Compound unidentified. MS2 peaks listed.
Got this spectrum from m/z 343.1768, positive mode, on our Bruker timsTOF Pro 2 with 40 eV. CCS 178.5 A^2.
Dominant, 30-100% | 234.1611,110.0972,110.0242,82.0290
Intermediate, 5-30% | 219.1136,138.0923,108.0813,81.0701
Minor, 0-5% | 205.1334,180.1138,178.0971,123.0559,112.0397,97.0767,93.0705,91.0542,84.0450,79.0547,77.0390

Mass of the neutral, [M+H]+ basis: 343.1768 - 1.0073 = 342.1695 Da
For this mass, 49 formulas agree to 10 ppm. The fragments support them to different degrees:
C18H22N4O3 +1.0 ppm, 100%
C11H22N10OS -1.0 ppm, 100%
C15H23FN4O4 -2.4 ppm, 100%
Result: C18H22N4O3 (+1.0 ppm, RDBE 10). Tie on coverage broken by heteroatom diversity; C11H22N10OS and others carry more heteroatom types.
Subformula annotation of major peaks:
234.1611 C13H20N3O+, loss of C5H3NO2
219.1136 C12H15N2O2+, loss of C6H8N2O
138.0923 C8H12NO+, loss of C10H11N3O2
110.0972 C7H12N+, loss of C11H11N3O3
110.0242 C5H4NO2+, loss of C13H19N3O
82.0290 C4H4NO+, loss of C14H19N3O2
81.0701 C6H9+, loss of C12H14N4O3
Annotated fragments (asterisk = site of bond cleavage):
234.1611 *N1CC2CCCC2(c2nc(CC3CC3)no2)C1
219.1136 *C12CCCC1CN(C(=O)c1conc1C)C2
138.0923 *C(=O)N1CC2CCCC2(*)C1
110.0972 *N1CC2CCCC2(*)C1
Formula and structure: C18H22N4O3; Cc1nocc1C(=O)N1CC2CCCC2(c2nc(CC3CC3)no2)C1
